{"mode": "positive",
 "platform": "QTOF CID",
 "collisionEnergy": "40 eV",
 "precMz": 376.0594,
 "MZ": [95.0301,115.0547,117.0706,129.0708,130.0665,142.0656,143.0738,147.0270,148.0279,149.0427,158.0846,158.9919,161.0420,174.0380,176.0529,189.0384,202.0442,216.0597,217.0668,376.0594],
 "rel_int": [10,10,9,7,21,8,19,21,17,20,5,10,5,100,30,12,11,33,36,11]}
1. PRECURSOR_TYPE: [M+H]+
2. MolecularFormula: C17H14FN3O2S2
3. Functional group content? sulfonamide; benzene ring; aryl fluoride
4. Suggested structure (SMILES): c1(C2(c3ccccc3)CC2)nnc(NS(=O)(=O)c2ccccc2F)s1
